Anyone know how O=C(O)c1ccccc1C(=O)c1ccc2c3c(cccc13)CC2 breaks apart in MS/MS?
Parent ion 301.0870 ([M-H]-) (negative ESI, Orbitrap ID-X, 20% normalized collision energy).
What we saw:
s, over 30%: m/z 229.1011 [C18H13-] / 257.0960 [C19H13O-] / 301.0859 [C20H13O3-]
m, 5 to 30%: m/z 256.0881 [C19H12O-]
w, up to 5%: m/z 255.0807 [C19H11O-]
